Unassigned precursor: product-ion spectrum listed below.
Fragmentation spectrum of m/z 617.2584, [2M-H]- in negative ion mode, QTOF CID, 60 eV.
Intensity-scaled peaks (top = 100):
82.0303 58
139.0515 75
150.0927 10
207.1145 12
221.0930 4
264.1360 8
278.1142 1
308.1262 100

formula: C14H19N3O5
smiles: CCC1(C(=O)O)CCN(C(=O)c2cn(C)c(=O)n(C)c2=O)C1
